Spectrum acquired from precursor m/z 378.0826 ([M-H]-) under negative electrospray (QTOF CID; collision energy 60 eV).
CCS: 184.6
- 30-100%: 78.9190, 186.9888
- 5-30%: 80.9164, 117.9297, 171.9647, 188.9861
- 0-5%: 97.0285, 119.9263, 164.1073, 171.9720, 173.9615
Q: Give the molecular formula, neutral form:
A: C17H22BrN3O2
Q: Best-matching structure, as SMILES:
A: CC(C)c1n[nH]c(C(=O)N(Cc2ccco2)C2CCCC2)c1Br
